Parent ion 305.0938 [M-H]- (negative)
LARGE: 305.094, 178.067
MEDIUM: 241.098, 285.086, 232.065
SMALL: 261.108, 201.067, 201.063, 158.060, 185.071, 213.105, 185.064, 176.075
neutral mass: 306.1016
formula: C15H15FN2O4
smiles: O=C(NC1(C(=O)O)CC1)c1cc(N2CCCC2=O)ccc1F
instrument: Bruker timsTOF Pro 2
collision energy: 20 eV
ccs: 177.4
